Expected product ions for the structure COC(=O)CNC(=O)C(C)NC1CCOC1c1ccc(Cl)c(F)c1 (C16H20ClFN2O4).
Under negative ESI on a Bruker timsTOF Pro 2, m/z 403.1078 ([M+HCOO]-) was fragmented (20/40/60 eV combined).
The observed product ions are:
97.0401	2	C4H5N2O-
110.0239	6	C5H4NO2-
127.0508	22	C5H7N2O2-
128.9909	25	C6H3ClF-
159.0016	5	C7H5ClFO-
159.0769	9	C6H11N2O3-
165.0677	4
197.0936	8	C9H13N2O3-
325.0763	35	C15H15ClFN2O3-
326.0751	3
357.1016	100	C16H19ClFN2O4-
Collision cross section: 187.1
